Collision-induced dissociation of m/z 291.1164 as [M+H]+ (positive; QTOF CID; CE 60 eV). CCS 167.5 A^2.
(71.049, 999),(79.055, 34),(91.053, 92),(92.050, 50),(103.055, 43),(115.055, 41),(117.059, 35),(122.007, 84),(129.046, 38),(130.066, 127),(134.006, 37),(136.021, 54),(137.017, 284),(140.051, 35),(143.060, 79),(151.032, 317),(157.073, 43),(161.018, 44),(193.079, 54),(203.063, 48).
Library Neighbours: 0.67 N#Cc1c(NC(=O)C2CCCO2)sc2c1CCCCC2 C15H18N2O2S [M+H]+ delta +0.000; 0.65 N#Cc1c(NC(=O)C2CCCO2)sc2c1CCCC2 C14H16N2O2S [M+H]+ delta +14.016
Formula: C15H18N2O2S
Groups: amide; nitrile; thiophene
Smiles: c12c(sc(NC(=O)C3CCCO3)c1C#N)CC(C)CC2
